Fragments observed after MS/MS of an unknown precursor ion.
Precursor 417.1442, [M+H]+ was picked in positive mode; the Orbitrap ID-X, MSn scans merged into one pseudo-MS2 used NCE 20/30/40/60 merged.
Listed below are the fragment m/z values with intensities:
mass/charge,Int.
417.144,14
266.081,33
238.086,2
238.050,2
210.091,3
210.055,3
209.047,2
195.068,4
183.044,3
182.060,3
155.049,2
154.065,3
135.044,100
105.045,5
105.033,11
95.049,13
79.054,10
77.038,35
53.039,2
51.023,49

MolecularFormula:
C24H20N2O5
Best-matching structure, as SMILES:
CCN1C(=O)c2ccccc2Oc2ccc(C(=O)NCc3ccc4c(c3)OCO4)cc21
Common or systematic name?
N-(1,3-BENZODIOXOL-5-YLMETHYL)-10-ETHYL-11-OXO-10,11-DIHYDRODIBENZO[B,F][1,4]OXAZEPINE-8-CARBOXAMIDE
